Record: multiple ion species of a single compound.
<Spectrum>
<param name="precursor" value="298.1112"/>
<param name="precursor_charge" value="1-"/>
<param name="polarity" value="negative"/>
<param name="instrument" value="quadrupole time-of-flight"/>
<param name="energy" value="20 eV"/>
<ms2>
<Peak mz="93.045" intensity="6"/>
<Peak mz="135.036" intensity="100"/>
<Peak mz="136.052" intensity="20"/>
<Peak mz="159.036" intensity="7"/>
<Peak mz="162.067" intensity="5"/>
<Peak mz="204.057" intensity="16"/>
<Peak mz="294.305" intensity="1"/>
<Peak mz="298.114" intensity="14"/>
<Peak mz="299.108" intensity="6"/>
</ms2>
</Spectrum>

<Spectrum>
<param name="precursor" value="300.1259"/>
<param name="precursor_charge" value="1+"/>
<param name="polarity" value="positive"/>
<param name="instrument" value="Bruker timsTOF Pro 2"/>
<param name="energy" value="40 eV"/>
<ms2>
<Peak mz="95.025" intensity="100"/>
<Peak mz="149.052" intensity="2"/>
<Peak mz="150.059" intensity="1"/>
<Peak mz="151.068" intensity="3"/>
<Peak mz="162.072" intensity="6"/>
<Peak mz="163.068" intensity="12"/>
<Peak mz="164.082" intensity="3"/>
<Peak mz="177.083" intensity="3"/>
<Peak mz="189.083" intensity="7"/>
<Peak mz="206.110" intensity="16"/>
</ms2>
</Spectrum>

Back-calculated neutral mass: 299.1185 from 298.1112 as [M-H]-, 299.1186 from 300.1259 as [M+H]+.
{"formula": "C15H14FN5O", "fragments": "from the [M+H]+ precursor, 206.110 C11H13FN3+, 189.083 C11H10FN2+, 163.068 C9H8FN2+, 162.072 C10H9FN+, 95.025 C4H3N2O+", "smiles": "N#Cc1c(F)cccc1N1CCN(C(=O)c2cc[nH]n2)CC1"}
